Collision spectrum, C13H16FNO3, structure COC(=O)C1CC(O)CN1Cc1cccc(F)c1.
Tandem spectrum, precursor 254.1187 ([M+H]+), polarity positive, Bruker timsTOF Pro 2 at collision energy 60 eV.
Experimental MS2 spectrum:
83.0301; 47 | 89.0392; 5 | 109.0452; 100
CCS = 153.8
